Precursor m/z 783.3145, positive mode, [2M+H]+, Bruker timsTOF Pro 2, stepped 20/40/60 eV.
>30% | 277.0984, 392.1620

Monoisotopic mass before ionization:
391.1532
Top-ranked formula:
C22H21N3O4
Note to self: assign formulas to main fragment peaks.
392.1620 C22H22N3O4+, 277.0984 C17H13N2O2+
Which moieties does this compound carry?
carboxylic acid, amide, methoxy, benzene ring, pyrrolidine, pyrazole
Give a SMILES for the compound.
COc1cccc(-c2nn(-c3ccccc3)cc2C(=O)N2CCC(C(=O)O)C2)c1
